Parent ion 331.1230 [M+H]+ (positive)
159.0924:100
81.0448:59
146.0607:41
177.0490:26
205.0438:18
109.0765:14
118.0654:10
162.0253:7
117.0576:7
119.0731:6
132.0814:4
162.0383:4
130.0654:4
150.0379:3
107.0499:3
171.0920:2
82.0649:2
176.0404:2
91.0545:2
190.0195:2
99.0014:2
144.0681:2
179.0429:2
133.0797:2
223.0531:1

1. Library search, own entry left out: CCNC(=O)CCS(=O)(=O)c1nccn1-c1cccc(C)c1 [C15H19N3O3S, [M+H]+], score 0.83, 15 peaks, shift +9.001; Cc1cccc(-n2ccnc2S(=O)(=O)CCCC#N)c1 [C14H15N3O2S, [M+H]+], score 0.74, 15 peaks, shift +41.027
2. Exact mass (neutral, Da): 330.1150
3. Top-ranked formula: C16H18N4O2S
4. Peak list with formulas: 177.0490 C9H9N2S+; 159.0924 C10H11N2+; 81.0448 C4H5N2+
5. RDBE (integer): 10
6. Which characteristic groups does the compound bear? sulfone, benzene ring, imidazole, pyrazole
7. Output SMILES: C(Cc1cn[nH]c1)CS(=O)(=O)c1nccn1-c1cccc(C)c1
8. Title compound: 1-(3-methylphenyl)-2-[3-(1H-pyrazol-4-yl)propanesulfonyl]-1H-imidazole
9. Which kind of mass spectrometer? Bruker timsTOF Pro 2
10. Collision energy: 40 eV
11. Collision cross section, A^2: 170.8
